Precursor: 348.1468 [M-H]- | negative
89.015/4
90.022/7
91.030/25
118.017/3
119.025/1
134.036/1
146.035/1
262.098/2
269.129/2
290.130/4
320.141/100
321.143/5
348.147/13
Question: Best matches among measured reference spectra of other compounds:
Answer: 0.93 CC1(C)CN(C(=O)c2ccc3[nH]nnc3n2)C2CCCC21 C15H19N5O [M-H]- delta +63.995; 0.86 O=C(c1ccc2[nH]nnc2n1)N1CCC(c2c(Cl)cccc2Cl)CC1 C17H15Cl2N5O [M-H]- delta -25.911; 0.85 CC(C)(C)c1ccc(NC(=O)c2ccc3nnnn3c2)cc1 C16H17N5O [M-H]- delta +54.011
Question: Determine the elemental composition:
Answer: C19H19N5O2
Question: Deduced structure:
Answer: O=C(c1ccc2[nH]nnc2n1)N1CC(c2ccccc2)C2COCCC21
Question: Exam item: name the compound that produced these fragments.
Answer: 3-phenyl-1-{1H-[1,2,3]triazolo[4,5-b]pyridine-5-carbonyl}-octahydropyrano[4,3-b]pyrrole
Question: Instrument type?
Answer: Bruker timsTOF Pro 2
Question: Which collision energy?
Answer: 40 eV
Question: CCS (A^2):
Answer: 189.7
